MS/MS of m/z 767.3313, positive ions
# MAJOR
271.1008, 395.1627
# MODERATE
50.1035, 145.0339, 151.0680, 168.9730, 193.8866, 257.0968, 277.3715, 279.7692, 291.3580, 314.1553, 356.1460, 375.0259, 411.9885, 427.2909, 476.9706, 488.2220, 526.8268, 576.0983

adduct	[2M+Na]+
formula	C21H20N6O
groups	amide; pyridine; pyrazole
smiles	CCN(C)C(=O)c1cc(-c2cccnc2)nc2c1cnn2Cc1cccnc1
instrument	Bruker timsTOF Pro 2
collision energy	stepped 20/40/60 eV
ccs	258.8
